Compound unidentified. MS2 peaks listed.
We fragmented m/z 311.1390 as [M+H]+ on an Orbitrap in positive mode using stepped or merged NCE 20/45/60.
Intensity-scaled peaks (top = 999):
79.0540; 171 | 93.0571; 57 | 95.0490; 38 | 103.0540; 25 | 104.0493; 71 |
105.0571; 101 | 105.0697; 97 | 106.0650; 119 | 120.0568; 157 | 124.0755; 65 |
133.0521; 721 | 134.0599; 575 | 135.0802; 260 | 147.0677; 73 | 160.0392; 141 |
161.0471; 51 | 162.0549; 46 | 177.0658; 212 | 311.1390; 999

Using [M+H]+, the arithmetic 311.1390 - 1.0073 gives 310.1317 Da for M.
There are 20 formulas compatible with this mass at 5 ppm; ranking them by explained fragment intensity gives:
C18H18N2O3 -0.1 ppm, 100%
C13H19ClN6O +2.7 ppm, 100%
C12H19N6O2P +3.3 ppm, 100%
C15H19FN2O4 -3.7 ppm, 100%
Candidate C18H18N2O3 preferred (-0.1 ppm, RDBE 11); candidates such as C13H19ClN6O achieve the same coverage only with more heteroatom kinds.
Fragment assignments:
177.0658 C9H9N2O2+, loss of C9H10O
160.0392 C9H6NO2+, loss of C9H13NO
135.0802 C9H11O+, loss of C9H8N2O2
134.0599 C8H8NO+, loss of C10H11NO2
133.0521 C8H7NO+, loss of C10H12NO2
120.0568 C8H8O+, loss of C10H11N2O2
79.0540 C6H7+, loss of C12H12N2O3
Structural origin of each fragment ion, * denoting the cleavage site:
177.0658 *NC(=O)c1cc2nc(C)ccc2o1
160.0392 *C(=O)c1cc2nc(C)ccc2o1
135.0802 *CCc1ccc(OC)cc1
134.0599 *c1cc2nc(C)ccc2o1
These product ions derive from COc1ccc(CCNC(=O)c2cc3nc(C)ccc3o2)cc1, molecular formula C18H18N2O3.
